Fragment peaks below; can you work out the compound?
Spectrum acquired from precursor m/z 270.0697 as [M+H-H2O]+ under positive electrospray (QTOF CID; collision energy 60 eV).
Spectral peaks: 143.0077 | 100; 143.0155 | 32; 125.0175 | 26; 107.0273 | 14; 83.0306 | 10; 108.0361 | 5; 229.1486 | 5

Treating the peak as [M+H-H2O]+ leaves a neutral of 270.0697 + 17.0033 = 287.0730 Da.
Formula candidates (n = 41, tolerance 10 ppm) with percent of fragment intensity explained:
C9H16F2NO5P -1.5 ppm, 97%
C13H15ClFNO3 +1.9 ppm, 97%
C11H14FN3O3S -3.5 ppm, 97%
Equal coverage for C13H15ClFNO3 and C9H16F2NO5P in the MS/MS; the formula we report is C13H15ClFNO3 (+1.9 ppm, RDBE 6).
Product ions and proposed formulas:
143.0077 C7H5ClF+, loss of C6H9NO2
108.0361 C7H5F+, loss of C6H9ClNO2
Substructures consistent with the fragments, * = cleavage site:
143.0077 *Cc1c(F)cccc1Cl
108.0361 *Cc1c(*)cccc1F
With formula C13H15ClFNO3, the structure that explains the spectrum is Fc1cccc(Cl)c1CC(=O)NCC(C)(C)C(=O)O.
